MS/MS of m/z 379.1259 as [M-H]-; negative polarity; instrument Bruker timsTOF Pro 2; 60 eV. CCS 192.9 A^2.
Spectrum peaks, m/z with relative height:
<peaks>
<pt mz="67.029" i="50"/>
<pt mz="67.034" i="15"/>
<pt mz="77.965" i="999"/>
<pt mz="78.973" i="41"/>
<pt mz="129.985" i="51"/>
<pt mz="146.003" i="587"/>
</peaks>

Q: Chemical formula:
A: C17H21FN4O3S
Q: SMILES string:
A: S(N)(=O)(=O)c1cnn(CCC(=O)NC(c2ccc(F)cc2)C2CCC2)c1
